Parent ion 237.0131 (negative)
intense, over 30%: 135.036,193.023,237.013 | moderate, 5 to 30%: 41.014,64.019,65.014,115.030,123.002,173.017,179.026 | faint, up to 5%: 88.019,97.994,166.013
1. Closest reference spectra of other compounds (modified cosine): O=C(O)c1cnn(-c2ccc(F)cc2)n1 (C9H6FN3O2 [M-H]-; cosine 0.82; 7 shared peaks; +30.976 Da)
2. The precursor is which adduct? [M-H]-
3. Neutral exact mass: 238.0212
4. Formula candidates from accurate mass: C5H8ClFN6S (0.0 ppm), C7H11ClF4S (-1.0 ppm), C13H6N2OS (+1.2 ppm), C10H7FN2O2S (-3.6 ppm), C11H8FO3P (+3.6 ppm); 10 CHNOPSFCl formulas within 5 ppm
5. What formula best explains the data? C10H7FN2O2S
6. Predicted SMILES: C(=O)(O)c1ccc(Nc2nccs2)cc1F
7. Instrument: Orbitrap ID-X, MSn scans merged into one pseudo-MS2
8. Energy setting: merged NCE 20/30/40/60
